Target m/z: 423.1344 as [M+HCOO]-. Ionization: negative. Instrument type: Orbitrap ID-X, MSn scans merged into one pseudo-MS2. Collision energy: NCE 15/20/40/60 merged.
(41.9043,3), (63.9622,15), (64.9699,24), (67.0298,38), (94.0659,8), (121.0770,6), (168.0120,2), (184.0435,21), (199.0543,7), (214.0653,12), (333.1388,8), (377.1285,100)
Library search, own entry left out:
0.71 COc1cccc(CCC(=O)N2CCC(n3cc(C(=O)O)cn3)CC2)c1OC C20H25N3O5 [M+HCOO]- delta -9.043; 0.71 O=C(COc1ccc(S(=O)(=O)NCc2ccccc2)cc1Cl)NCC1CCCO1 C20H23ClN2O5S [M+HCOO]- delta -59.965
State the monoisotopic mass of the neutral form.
378.1362
Elemental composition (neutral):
C17H22N4O4S
Can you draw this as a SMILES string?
CN(C)c1cccc(S(=O)(=O)N2CCCC(n3cc(C(=O)O)cn3)C2)c1
